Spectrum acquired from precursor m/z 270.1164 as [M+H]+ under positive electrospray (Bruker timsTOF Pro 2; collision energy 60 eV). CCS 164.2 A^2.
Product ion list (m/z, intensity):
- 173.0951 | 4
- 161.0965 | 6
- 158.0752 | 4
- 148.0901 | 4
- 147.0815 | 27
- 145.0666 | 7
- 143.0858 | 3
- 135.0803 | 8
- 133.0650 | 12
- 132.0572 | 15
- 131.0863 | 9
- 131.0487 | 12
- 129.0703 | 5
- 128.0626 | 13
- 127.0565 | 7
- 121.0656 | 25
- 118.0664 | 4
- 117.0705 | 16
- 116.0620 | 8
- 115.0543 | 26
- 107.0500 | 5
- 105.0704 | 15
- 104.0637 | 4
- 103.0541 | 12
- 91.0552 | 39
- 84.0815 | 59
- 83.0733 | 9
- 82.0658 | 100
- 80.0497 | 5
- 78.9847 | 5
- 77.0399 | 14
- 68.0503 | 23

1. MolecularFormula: C13H19NO3S
2. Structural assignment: COc1ccc(C2CCN(S(C)(=O)=O)CC2)cc1
